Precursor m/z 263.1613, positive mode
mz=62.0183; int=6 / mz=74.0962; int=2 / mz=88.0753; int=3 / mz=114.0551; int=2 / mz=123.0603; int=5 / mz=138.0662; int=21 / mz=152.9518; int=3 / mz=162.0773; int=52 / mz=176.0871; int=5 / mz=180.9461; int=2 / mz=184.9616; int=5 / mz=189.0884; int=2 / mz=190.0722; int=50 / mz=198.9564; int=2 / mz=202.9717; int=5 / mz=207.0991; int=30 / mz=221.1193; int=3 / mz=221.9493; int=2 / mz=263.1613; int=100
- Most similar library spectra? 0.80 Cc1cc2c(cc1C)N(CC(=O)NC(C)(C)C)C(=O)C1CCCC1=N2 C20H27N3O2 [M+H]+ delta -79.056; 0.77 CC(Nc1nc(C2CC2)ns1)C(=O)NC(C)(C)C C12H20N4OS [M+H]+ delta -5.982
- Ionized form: [M+H]+
- Possible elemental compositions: C12H18N6O (-0.7 ppm), C12H26N2S2 (+1.1 ppm), C14H21F3O (-1.6 ppm), C17H20F2 (+2.7 ppm), C11H22N2O5 (+4.4 ppm); 6 CHNOPSFCl formulas within 5 ppm
- Formula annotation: C12H18N6O
- Assign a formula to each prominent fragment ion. 207.0991 C8H11N6O+; 190.0722 C8H8N5O+; 162.0773 C7H8N5+
- What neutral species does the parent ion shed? C4H8 (butene) to 207.0991
- Present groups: amide, imidazole, pyrimidine
- Write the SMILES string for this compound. CC(Nc1ncnc2nc[nH]c12)C(=O)NC(C)(C)C
- Exam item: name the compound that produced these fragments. N-tert-butyl-2-[(7H-purin-6-yl)amino]propanamide
- Instrument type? Orbitrap ID-X
- Energy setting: NCE 20
